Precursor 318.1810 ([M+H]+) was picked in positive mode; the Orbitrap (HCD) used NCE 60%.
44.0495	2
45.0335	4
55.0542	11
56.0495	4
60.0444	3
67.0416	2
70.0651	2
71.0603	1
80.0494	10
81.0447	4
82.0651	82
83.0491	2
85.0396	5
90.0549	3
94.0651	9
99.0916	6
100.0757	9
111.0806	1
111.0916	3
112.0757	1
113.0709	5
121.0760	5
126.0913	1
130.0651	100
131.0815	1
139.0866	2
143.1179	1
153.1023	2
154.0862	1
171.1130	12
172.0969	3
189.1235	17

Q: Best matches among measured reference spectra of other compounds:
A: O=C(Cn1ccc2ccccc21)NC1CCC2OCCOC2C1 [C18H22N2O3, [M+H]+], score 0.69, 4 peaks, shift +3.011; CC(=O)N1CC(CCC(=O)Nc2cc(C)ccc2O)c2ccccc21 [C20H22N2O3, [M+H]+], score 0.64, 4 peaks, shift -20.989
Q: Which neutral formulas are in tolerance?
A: C17H23N3O3 (-0.7 ppm), C12H24ClN7O (+2.0 ppm), C11H24N7O2P (+2.6 ppm), C10H20FN9O2 (+4.2 ppm), C14H24FN3O4 (-4.3 ppm); 14 CHNOPSFCl formulas within 5 ppm
Q: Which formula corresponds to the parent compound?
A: C17H23N3O3
Q: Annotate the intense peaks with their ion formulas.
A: 189.1235 C8H17N2O3+; 171.1130 C8H15N2O2+; 130.0651 C9H8N+; 82.0651 C5H8N+; 55.0542 C4H7+
Q: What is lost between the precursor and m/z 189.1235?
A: C9H7N
Q: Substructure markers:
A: 130.0651 = indolylmethyl (quinolinium)
Q: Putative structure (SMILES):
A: COCC(=O)NC1CC(CO)N(Cc2c[nH]c3ccccc23)C1
